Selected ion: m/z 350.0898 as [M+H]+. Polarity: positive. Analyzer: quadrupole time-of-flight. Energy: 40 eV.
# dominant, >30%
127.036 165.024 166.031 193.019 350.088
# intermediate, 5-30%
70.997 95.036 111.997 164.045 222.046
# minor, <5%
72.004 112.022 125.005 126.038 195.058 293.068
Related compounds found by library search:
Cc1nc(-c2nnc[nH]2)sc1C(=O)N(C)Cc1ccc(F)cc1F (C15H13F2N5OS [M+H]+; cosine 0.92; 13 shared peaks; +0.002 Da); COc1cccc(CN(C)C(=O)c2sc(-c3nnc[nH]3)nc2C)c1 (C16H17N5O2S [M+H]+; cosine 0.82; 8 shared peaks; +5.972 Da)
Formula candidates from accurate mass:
C10H25ClN3O2PS2 (+3.1 ppm), C15H13F2N5OS (+4.7 ppm), C19H18Cl2FN (+7.1 ppm), C22H11N3O2 (-7.5 ppm), C17H14ClF2N3O (+9.1 ppm); 98 CHNOPSFCl formulas within 10 ppm
Proposed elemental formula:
C15H13F2N5OS
Exercise: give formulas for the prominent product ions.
193.019 C7H5N4OS+; 127.036 C7H5F2+
Double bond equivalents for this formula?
11
What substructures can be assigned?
amide, benzene ring, thiazole, aryl fluoride
Proposed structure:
Cc1nc(-c2nnc[nH]2)sc1C(=O)N(C)Cc1ccc(F)c(F)c1
